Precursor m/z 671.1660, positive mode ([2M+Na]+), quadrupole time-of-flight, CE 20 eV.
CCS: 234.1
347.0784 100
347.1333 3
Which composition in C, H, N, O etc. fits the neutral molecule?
C15H17ClN2O4
